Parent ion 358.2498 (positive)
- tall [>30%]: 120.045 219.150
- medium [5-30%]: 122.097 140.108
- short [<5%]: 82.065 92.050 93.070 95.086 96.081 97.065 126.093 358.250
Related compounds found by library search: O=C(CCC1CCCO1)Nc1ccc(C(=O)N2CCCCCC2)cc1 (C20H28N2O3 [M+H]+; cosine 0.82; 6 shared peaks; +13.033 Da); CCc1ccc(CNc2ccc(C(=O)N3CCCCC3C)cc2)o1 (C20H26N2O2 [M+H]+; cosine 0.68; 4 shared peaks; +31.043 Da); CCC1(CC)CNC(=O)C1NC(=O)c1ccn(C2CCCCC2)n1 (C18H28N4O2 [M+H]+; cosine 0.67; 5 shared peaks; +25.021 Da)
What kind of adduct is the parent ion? [M+H]+
What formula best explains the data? C21H31N3O2
Annotated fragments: 219.150 C13H19N2O+; 140.108 C8H14NO+; 120.045 C7H6NO+
Putative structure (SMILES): O=C(CCC1CCNCC1)Nc1ccc(C(=O)N2CCCCCC2)cc1
Which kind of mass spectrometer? Bruker timsTOF Pro 2
CE: 40 eV
CCS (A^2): 190.0
